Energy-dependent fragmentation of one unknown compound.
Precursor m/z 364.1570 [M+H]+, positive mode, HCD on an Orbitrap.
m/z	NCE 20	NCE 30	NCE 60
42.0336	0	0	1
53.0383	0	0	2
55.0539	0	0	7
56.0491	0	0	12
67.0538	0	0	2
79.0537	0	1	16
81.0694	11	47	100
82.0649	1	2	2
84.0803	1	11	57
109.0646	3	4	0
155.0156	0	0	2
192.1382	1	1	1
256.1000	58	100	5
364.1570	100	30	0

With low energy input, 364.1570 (C19H26NO4S+) is the prominent product ion; with high energy input, 81.0694 (C6H9+) is.
FORMULA: C19H25NO4S
SMILES: C1CC(S(=O)(=O)c2ccc(OC)cc2)CCN1C(=O)C1CC=CCC1
